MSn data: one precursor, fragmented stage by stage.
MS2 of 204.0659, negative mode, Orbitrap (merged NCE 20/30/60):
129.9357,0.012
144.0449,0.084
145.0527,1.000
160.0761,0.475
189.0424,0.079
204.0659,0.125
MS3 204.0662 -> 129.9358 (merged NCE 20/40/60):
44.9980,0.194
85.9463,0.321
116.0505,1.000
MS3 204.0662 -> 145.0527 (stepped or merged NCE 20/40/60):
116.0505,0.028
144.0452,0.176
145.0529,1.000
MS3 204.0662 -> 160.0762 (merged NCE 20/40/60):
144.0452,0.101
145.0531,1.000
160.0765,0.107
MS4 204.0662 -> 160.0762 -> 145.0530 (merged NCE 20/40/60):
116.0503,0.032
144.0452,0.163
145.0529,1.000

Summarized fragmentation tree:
C11H10NO3- -(C2H3O2)-> C9H7NO-
C11H10NO3- -(CO2)-> C10H10NO- -(CH3)-> C9H7NO-
Question: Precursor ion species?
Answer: [M-H]-
Question: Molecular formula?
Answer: C11H11NO3
Question: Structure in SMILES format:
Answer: COc1ccc2[nH]c(C)c(C(=O)O)c2c1
